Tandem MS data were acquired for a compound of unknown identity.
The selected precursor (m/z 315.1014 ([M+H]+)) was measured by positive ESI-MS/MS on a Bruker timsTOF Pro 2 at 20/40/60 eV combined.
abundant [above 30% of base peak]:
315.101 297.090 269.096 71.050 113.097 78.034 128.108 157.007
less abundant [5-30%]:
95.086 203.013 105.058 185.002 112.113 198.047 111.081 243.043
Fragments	297.090 C13H17N2O4S+; 269.096 C12H17N2O3S+; 71.050 C4H7O+
Neutral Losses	H2O (water) to 297.090, CH2O2 (formic acid (or H2O + CO)) to 269.096
Formula	C13H18N2O5S
Smiles	CCC(NS(=O)(=O)c1ccc(C(=O)O)nc1)C1CCCO1
